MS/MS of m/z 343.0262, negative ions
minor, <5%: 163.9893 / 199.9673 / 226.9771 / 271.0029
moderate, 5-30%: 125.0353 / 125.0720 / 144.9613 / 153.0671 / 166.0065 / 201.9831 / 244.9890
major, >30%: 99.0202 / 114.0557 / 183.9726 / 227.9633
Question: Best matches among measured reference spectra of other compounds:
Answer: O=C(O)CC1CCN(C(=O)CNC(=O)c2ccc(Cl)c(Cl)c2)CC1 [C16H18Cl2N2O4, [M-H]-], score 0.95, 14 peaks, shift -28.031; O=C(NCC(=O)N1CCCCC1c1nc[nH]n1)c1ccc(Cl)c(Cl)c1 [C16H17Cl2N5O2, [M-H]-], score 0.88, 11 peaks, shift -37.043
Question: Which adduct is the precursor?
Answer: [M-H]-
Question: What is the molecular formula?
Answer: C14H14Cl2N2O4
Question: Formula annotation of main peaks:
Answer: 227.9633 C9H4Cl2NO2-; 183.9726 C8H4Cl2N-; 114.0557 C5H8NO2-
Question: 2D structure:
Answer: O=C(CNC(=O)c1ccc(Cl)c(Cl)c1)NC1CC(C(=O)O)C1
Question: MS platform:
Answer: Bruker timsTOF Pro 2
Question: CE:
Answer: 40 eV
Question: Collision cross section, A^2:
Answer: 175.0
